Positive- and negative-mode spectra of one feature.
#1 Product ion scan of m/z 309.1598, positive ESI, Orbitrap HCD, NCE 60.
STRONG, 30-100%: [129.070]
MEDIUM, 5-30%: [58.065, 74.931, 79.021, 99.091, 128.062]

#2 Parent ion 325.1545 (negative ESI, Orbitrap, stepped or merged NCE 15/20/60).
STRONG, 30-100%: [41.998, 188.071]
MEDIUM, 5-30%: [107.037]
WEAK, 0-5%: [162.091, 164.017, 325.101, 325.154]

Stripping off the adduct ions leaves 326.1631 from 309.1598 as [M+H-H2O]+, 326.1618 from 325.1545 as [M-H]-.
Give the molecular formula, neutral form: C19H22N2O3
Interpreted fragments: from the [M+H-H2O]+ precursor, 129.070 C10H9+; 128.062 C10H8+; 58.065 C3H8N+
Please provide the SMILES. CCOc1ccc(NC(=O)NCC2(O)Cc3ccccc3C2)cc1
